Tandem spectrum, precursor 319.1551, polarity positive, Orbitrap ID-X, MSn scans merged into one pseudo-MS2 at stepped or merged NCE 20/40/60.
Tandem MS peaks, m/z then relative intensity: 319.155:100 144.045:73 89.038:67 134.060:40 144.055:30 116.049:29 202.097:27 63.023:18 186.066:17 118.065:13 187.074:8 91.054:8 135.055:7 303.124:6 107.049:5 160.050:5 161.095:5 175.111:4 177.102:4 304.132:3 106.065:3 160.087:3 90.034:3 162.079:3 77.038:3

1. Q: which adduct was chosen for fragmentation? [M+H]+
2. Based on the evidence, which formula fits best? C19H18N4O
3. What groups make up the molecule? amide, benzene ring, indole, imidazole
4. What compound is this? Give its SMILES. CC(C)c1nc2ccc(NC(=O)c3cccc4[nH]ccc34)cc2[nH]1
5. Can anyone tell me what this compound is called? EiM08-38465
